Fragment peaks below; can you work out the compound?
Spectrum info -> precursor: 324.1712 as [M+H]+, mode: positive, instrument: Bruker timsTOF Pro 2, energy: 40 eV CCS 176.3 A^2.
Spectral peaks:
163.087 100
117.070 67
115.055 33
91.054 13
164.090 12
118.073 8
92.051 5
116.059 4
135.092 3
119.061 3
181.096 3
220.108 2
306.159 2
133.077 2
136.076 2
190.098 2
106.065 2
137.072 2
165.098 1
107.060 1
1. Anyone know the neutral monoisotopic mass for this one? 323.1634
2. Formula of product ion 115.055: C9H7+
3. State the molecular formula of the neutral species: C19H21N3O2
4. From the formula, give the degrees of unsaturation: 11
5. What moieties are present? amide; benzene ring; pyridine; morpholine
6. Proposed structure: c12ccccc1C(CNC(=O)c1cc(N3CCOCC3)ccn1)C2
